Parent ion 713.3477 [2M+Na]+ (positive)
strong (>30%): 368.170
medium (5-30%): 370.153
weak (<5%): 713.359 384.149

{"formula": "C17H23N5O3", "precursor_ion": "C34H46N10NaO6+", "fragments": "368.170 C17H23N5NaO3+", "instrument": "Bruker timsTOF Pro 2", "collision_energy": "20 eV", "ccs": "264.9"}
